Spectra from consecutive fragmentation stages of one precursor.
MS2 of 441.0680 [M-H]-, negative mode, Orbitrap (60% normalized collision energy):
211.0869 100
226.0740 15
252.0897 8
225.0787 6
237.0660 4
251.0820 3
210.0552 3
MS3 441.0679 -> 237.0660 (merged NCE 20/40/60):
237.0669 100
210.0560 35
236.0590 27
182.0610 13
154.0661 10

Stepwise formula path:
C22H18ClN2O4S- -(C8H9ClO2S)-> C14H9N2O2-
1. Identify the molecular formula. C22H19ClN2O4S
2. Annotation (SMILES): O=C1c2cc(NS(=O)(=O)Cc3ccccc3Cl)ccc2Oc2ccc(C)cc2N1C
